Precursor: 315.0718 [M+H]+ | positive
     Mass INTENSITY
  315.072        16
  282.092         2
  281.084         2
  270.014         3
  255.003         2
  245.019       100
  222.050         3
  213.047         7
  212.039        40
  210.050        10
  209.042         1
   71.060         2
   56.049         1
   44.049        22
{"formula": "C17H15ClN2S", "groups": "thioether; benzene ring; aryl chloride", "smiles": "c1cccc2c1CSc1ccc(Cl)cc1C2C1=NCCN1", "instrument": "Orbitrap ID-X", "collision_energy": "45% (normalized)"}
